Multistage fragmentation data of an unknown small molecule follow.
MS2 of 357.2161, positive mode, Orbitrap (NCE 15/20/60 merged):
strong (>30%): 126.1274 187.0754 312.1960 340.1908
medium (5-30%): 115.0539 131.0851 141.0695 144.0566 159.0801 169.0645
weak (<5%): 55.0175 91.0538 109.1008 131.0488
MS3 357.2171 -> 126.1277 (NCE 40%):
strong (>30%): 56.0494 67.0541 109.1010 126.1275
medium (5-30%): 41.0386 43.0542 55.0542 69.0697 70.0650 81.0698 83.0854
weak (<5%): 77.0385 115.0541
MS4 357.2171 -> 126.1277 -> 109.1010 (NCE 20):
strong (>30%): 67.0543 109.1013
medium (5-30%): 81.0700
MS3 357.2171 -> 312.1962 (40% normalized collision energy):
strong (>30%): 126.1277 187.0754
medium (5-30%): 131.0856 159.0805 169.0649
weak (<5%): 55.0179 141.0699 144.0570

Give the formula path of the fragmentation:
C21H29N2O3+ -(C13H13NO3)-> C8H16N+ -(H3N)-> C8H13+
C21H29N2O3+ -(CH3NO)-> C20H26NO2+
What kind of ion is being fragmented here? [M+H]+
Neutral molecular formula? C21H28N2O3
Output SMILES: CC1(C)CCC(NC(=O)C2CC23CCOc2ccccc23)(C(N)=O)CC1
